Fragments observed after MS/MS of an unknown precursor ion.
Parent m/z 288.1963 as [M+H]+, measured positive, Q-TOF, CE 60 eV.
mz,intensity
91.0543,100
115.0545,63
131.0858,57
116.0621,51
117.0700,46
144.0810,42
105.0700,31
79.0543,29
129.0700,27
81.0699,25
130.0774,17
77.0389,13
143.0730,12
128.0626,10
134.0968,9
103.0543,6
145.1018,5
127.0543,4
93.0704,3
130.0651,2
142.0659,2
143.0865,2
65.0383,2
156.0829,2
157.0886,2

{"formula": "C18H25NO2", "smiles": "Cc1cccc(C2(C(=O)NC3CCC(O)CC3)CCC2)c1"}
